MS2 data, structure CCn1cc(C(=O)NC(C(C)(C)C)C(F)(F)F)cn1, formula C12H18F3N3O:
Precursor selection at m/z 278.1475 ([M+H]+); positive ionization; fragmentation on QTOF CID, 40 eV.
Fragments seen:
123.0556 999 C6H7N2O+
95.0244 626 C4H3N2O+
202.0792 117 C8H10F2N3O+
97.0765 105 C5H9N2+
258.1420 52 C12H18F2N3O+
174.0479 48 C6H6F2N3O+
140.0826 34 C6H10N3O+
79.0542 24
99.0604 21 C6H8F+
230.1096 21 C10H14F2N3O+
CCS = 161.0
